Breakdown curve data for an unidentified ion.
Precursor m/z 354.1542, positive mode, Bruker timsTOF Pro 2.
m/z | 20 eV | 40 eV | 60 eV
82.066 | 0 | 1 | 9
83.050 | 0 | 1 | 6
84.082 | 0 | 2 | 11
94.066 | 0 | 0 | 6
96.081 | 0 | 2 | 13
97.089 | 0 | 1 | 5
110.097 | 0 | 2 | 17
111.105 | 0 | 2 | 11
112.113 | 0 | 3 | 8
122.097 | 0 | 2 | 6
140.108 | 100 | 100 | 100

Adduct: [M+H]+
Formula: C16H18F3N5O
Smiles: FC(F)(F)c1ccc(-n2nnnc2CN2CCCC3COCC32)cc1
